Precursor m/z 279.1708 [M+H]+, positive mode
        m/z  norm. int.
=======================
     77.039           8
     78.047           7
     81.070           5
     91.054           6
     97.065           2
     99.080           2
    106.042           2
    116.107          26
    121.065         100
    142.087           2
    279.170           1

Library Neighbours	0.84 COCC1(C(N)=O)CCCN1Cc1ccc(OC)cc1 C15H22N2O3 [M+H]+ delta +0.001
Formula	C15H22N2O3
Fragments	121.065 C8H9O+, 116.107 C6H14NO+, 91.054 C7H7+, 78.047 C6H6+, 77.039 C6H5+
Smiles	COc1ccc(CNC(=O)NCCC2CCCO2)cc1
Instrument	Bruker timsTOF Pro 2
Collision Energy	20/40/60 eV combined
Ccs	166.3
